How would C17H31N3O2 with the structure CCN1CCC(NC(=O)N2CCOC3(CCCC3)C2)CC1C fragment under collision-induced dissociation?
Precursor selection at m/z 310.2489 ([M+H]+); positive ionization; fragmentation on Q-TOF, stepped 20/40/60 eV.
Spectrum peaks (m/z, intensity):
{"mass": [70.0290, 79.0545, 81.0702, 98.0973, 99.0812, 126.1285, 127.0873, 142.1231, 168.1025, 169.1343, 265.1914, 310.2493],
 "h": [2, 2, 8, 2, 4, 32, 8, 2, 4, 52, 3, 100],
 "ion": ["C3H4NO+", "C6H7+", "C6H9+", "C6H12N+", "C6H11O+", "C8H16N+", "C6H11N2O+", "C8H16NO+", "C9H14NO2+", "C9H17N2O+", "C15H25N2O2+", "C17H32N3O2+"]}
